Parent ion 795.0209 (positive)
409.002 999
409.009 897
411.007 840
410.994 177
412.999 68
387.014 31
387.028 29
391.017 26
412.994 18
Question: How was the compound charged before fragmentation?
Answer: [2M+Na]+
Question: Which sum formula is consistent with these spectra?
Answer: C15H15ClN2O4S2
Question: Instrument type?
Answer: Bruker timsTOF Pro 2
Question: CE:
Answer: 40 eV
Question: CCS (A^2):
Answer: 249.1
